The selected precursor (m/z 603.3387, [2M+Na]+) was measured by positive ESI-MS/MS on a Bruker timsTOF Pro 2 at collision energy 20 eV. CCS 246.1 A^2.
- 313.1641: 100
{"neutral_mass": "290.1743", "formula": "C15H22N4O2", "rdbe": "7"}
